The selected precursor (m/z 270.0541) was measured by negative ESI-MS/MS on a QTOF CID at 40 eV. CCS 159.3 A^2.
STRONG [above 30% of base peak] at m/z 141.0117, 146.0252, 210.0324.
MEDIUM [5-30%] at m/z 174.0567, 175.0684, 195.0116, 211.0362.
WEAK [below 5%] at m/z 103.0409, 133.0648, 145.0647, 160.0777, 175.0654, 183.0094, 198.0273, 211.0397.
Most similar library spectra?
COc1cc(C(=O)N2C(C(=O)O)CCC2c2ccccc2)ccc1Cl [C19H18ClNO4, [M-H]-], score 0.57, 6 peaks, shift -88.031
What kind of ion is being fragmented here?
[M-H]-
Formulas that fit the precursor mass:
C7H11F2N3O6 (-0.8 ppm), C12H14ClNO4 (+0.9 ppm), C14H5N7 (+2.7 ppm), C10H10FN3O5 (+3.4 ppm), C8H15F2N3OS2 (-4.0 ppm); 31 CHNOPSFCl formulas within 10 ppm
Give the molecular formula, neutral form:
C12H14ClNO4
Annotate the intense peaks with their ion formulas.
211.0397 C10H10ClNO2-, 210.0324 C10H9ClNO2-, 174.0567 C10H8NO2-, 146.0252 C8H4NO2-, 141.0117 C7H6ClO-
Candidate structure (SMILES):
OC(=O)CN(CC)C(=O)c1ccc(Cl)c(OC)c1
